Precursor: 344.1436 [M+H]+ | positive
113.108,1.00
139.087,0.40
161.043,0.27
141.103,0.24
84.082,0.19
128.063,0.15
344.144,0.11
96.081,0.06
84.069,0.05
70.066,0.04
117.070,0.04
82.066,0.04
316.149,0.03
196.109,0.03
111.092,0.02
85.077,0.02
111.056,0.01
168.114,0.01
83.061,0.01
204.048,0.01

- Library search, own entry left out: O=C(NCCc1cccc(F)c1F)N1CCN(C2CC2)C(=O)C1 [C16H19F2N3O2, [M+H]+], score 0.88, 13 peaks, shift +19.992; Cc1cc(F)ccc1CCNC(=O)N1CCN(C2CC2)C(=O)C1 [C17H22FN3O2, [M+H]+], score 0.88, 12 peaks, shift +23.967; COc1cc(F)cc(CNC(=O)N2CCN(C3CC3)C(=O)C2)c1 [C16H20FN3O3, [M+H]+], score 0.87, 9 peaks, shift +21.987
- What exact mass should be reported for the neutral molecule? 343.1354
- Which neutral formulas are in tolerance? C18H21N3O2S (+2.6 ppm), C20H19F2NO2 (-6.0 ppm), C14H27ClFNO3S (-6.1 ppm); 60 CHNOPSFCl formulas within 10 ppm
- Which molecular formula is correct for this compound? C18H21N3O2S
- Assigned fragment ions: 161.043 C10H9S+, 141.103 C7H13N2O+, 139.087 C7H11N2O+, 113.108 C6H13N2+, 84.082 C5H10N+
- RDBE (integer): 10
- Substructures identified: lactam; urea; benzene ring; piperazine; thiophene
- Tentative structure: O=C(NCCc1csc2ccccc12)N1CCN(C2CC2)C(=O)C1
- MS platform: Bruker timsTOF Pro 2
- Collision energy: 20/40/60 eV combined
- Collision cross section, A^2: 250.6
